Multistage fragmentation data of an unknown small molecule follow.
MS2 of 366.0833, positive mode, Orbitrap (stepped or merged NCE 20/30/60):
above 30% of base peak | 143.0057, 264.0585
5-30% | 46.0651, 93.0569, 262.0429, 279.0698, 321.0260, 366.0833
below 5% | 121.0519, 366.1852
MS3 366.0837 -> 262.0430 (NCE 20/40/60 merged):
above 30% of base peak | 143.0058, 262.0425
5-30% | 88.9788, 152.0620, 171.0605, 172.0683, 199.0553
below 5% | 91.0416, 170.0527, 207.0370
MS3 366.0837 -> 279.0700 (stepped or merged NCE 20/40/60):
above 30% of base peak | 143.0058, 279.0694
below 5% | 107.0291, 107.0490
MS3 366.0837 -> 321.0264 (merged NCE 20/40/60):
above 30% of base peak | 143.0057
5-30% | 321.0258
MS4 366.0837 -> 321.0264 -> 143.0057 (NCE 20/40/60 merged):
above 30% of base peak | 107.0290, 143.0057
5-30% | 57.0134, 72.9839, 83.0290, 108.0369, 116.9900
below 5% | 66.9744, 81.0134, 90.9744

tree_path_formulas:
C17H18ClFN3OS+ -(C3H8N2S)-> C14H10ClFNO+
C17H18ClFN3OS+ -(C3H5NS)-> C14H13ClFN2O+
C17H18ClFN3OS+ -(C2H7N)-> C15H11ClFN2OS+ -(C8H6N2OS)-> C7H5ClF+
What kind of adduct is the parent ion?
[M+H]+
Which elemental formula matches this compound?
C17H17ClFN3OS
Proposed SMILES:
CCNC(=S)NN=Cc1cccc(OCc2c(F)cccc2Cl)c1
